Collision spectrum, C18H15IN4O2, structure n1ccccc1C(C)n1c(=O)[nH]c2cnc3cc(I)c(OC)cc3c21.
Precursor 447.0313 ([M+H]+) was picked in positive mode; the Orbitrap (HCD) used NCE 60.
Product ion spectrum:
+++ (>30%): m/z 214.061 341.973
++ (5-30%): m/z 185.058 186.066 200.045 106.065 326.950 298.955
